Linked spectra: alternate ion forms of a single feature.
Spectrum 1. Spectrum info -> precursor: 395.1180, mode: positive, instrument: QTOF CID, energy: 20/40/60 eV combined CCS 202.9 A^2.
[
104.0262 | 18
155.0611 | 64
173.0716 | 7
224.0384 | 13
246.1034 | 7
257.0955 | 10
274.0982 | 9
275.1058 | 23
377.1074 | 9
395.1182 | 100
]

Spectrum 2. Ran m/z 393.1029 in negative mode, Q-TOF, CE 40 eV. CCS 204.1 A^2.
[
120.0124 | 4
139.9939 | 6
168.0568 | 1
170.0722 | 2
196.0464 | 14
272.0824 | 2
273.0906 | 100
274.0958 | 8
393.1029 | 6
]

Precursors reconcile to 394.1107 from 395.1180 as [M+H]+, 394.1102 from 393.1029 as [M-H]-.
Molecular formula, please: C20H18N4O3S
Fragment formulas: from the [M-H]- precursor, 120.0124 C3H6NO2S-
Name: N-{[2,3'-bipyridin]-6'-yl}-4-(cyclopropylsulfamoyl)benzamide
Any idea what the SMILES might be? O=C(Nc1ccc(-c2ccccn2)cn1)c1ccc(S(=O)(=O)NC2CC2)cc1
